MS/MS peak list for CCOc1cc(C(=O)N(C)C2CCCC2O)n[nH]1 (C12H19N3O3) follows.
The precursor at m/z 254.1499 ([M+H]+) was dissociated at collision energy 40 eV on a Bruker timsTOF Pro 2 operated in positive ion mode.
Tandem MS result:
M/Z,Abundance,label
111.019,100,C4H3N2O2+
139.051,39,C6H7N2O2+
98.097,10,C6H12N+
Collision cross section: 156.3
